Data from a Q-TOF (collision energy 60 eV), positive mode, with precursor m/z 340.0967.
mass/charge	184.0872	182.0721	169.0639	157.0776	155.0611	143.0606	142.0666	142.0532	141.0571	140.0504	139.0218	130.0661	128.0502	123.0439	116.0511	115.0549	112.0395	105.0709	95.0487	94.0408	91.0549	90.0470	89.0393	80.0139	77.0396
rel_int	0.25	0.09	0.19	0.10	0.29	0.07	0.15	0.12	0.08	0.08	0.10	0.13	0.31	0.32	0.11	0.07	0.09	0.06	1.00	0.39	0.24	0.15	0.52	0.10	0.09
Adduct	[M+H]+
Formula	C14H17N3O5S
Smiles	COCc1cccc(S(=O)(=O)Nc2cc(C(=O)OC)nn2C)c1
